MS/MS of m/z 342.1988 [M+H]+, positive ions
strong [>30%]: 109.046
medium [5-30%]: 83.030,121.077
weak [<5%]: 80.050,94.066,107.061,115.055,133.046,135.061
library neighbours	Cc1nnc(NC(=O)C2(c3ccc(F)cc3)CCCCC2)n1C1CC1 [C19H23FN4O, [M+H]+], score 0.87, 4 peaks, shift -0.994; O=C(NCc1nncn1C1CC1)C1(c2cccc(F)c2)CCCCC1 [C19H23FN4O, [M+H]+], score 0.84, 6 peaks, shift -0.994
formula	C20H24FN3O
fragments	109.046 C7H6F+
diagnostic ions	109.046 = fluorobenzyl
smiles	Cn1cc(C2CC2C(=O)NC(c2ccc(F)cc2)C2CCCC2)cn1
instrument	Bruker timsTOF Pro 2
collision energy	60 eV
ccs	188.8
